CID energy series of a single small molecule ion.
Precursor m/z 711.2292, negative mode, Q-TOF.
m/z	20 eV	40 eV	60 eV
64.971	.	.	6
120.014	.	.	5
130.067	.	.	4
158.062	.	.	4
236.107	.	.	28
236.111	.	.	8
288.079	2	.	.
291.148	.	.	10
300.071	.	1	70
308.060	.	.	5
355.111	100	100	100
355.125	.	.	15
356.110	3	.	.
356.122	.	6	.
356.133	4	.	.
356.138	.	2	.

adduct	[2M-H]-
fragments	300.071 C16H14NO3S-
formula	C19H20N2O3S
name	N-cyclopropyl-3-(1,2,3,4-tetrahydroisoquinoline-2-carbonyl)benzene-1-sulfonamide
smiles	c12ccccc1CCN(C(=O)c1cccc(S(=O)(=O)NC3CC3)c1)C2
